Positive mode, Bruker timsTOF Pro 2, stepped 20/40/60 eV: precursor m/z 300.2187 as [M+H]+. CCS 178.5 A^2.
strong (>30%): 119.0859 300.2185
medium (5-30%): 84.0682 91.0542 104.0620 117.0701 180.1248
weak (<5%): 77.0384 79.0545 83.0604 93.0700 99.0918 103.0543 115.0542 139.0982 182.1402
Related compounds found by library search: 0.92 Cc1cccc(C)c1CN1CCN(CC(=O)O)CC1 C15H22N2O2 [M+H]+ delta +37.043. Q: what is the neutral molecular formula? C17H25N5. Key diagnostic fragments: 91.0542 = benzyl/tropylium; 77.0384 = phenyl. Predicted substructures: tertiary amine; benzene ring; piperazine. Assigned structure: Cc1nc(CN2CCN(Cc3c(C)cccc3C)CC2)n[nH]1. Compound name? 1-[(2,6-dimethylphenyl)methyl]-4-[(5-methyl-1H-1,2,4-triazol-3-yl)methyl]piperazine.
